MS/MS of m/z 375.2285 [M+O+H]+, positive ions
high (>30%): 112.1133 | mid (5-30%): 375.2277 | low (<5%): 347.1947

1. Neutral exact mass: 358.2256
2. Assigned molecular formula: C21H30N2O3
3. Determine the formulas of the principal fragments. 112.1133 C7H14N+
4. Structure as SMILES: CCN(CCOc1ccc2c(C)cc(=O)oc2c1)CC1CCCN1CC
5. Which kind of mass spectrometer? Bruker timsTOF Pro 2
6. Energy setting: 20 eV
7. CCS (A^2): 193.6
